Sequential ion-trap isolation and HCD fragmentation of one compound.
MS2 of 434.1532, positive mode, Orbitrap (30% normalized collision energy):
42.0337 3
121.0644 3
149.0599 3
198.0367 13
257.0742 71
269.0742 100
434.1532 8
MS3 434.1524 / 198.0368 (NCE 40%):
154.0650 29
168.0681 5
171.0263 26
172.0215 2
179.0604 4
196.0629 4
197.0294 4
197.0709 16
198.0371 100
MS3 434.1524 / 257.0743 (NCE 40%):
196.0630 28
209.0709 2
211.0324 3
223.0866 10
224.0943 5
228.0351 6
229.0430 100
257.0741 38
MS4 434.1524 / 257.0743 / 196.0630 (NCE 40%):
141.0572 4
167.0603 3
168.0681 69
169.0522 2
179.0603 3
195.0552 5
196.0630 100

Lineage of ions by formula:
C24H24N3O3S+, minus C12H16N2O3 gives C12H8NS+
C24H24N3O3S+, minus C10H11NO2 gives C14H13N2OS+, minus C2H5S gives C12H8N2O+
{"adduct": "[M+H]+", "formula": "C24H23N3O3S", "smiles": "CCN1C(=O)c2cccnc2Sc2cc(CNC(=O)COc3cccc(C)c3)ccc21", "name": "N-[(6-ETHYL-5-OXO-5,6-DIHYDROPYRIDO[2,3-B][1,5]BENZOTHIAZEPIN-9-YL)METHYL]-2-(3-METHYLPHENOXY)ACETAMIDE"}
